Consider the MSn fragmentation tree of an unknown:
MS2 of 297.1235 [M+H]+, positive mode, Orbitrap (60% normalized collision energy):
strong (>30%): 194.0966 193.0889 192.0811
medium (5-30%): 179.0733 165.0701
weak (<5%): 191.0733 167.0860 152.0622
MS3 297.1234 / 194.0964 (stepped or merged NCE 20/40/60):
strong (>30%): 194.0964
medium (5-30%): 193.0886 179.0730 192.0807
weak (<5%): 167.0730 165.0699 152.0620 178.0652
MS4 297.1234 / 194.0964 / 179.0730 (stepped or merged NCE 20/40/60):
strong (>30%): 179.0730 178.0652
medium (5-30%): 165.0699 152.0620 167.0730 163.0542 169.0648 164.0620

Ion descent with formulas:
C17H17N2O3+, minus C3H5NO3 gives C14H12N+, minus CH3 gives C13H9N+
1. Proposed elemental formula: C17H16N2O3
2. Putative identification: Eslicarbazepine acetate
3. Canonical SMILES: c1cccc2c1N(C(N)=O)c1ccccc1C(OC(C)=O)C2
